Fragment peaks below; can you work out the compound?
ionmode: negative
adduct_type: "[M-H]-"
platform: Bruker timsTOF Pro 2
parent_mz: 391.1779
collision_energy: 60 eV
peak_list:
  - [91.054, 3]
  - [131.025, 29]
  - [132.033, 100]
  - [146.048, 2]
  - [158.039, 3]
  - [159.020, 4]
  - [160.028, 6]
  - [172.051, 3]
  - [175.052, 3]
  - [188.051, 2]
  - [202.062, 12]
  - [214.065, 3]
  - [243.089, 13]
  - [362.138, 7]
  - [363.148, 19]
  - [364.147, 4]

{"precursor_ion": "C22H23N4O3-", "formula": "C22H24N4O3", "groups": "amide; benzene ring; piperazine; imidazole", "smiles": "CCOc1nc2cc(C(=O)N3CCN(C(=O)c4ccc(C)cc4)CC3)ccc2[nH]1"}
